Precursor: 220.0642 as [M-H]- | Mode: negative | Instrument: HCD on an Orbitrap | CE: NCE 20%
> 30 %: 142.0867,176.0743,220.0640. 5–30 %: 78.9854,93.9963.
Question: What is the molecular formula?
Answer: C8H15NO4S
Question: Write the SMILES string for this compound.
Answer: CS(=O)(=O)N1CCC(CC(=O)O)CC1
